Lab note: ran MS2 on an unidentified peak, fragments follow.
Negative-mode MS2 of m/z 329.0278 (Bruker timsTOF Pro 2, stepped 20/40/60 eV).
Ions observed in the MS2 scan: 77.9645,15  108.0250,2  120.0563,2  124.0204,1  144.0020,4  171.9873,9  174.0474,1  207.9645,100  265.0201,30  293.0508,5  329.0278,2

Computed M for [M-H]-: 329.0278 + 1.0073 = 330.0351
Even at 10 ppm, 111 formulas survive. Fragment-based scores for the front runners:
C12H12ClFN4O2S -0.8 ppm, 100%
C10H8F2N6O3S +1.2 ppm, 97%
C12H14N2O5S2 +2.0 ppm, 97%
C13H16ClN2O2PS -2.4 ppm, 100%
Equally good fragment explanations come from C12H12ClFN4O2S and C13H16ClN2O2PS. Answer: C12H12ClFN4O2S, with -0.8 ppm error and RDBE 8.
My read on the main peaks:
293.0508 C12H10FN4O2S-, loss of hydrogen chloride (ClH)
265.0201 C10H6FN4O2S-, loss of C2H5Cl
207.9645 C6H4ClFNO2S-, loss of C6H7N3
171.9873 C6H3FNO2S-, loss of C6H8ClN3
77.9645 NO2S-, loss of C12H11ClFN3
So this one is 2-chloro-4-fluoro-N-[1-(4H-1,2,4-triazol-3-yl)cyclobutyl]benzene-1-sulfonamide, C12H12ClFN4O2S, with SMILES O=S(=O)(NC1(c2nnc[nH]2)CCC1)c1ccc(F)cc1Cl.
